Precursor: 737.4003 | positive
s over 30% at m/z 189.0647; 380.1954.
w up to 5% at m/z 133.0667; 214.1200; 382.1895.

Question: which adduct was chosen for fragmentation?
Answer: [2M+Na]+
Question: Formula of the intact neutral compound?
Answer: C20H27N3O3
Question: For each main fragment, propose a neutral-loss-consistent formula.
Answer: 380.1954 C20H27N3NaO3+, 214.1200 C12H17NNaO+, 189.0647 C10H9N2O2+
Question: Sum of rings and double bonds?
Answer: 9
Question: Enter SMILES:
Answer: C(=O)(NC1CCN(C2CC2)C1=O)N1CCCC1Cc1ccc(OC)cc1
Question: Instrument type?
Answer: Bruker timsTOF Pro 2
Question: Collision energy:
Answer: 60 eV
Question: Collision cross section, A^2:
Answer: 267.5
